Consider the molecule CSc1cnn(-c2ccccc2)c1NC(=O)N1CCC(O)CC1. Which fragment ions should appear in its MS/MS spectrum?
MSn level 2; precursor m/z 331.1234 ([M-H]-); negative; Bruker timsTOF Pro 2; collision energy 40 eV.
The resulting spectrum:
(95.9785,5)
(117.0457,10)
(166.0055,4)
(168.0217,14)
(179.0287,16)
(189.0355,11)
(206.0393,100)
(215.0164,3)
(216.0232,63)
(224.0474,4)
(224.0529,25)
(316.0994,11)
CCS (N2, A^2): 178.4
